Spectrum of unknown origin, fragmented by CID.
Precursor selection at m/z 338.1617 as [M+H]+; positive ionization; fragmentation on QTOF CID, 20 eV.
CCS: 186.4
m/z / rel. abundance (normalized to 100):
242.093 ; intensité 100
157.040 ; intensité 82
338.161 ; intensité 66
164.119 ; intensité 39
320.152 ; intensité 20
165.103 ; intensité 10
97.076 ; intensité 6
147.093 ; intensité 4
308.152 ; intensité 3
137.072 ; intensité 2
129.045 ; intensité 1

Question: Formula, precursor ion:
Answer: C18H20N5O2+
Question: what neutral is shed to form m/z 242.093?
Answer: C5H8N2
Question: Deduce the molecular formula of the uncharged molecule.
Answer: C18H19N5O2
Question: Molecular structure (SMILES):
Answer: Cc1nn(C)cc1C1OCCC1NC(=O)c1ccc2nccnc2c1
